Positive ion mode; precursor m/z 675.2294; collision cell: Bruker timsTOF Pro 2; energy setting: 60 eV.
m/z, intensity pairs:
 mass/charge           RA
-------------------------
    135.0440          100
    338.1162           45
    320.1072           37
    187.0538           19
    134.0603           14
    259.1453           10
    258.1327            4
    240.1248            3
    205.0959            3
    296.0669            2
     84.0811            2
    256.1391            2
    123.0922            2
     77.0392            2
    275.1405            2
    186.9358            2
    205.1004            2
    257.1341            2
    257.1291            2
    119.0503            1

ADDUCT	[2M+H]+
PRECURSOR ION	C30H39N6O8S2+
FRAGMENTS	187.0538 C7H11N2O2S+, 135.0440 C8H7O2+, 134.0603 C8H8NO+
FORMULA	C15H19N3O4S
GROUPS	carboxylic acid, sulfonamide, benzene ring, imidazole
SMILES	CC(C)c1nc(S(=O)(=O)NCc2cccc(C(=O)O)c2)cn1C
NAME	3-{[1-methyl-2-(propan-2-yl)-1H-imidazole-4-sulfonamido]methyl}benzoic acid
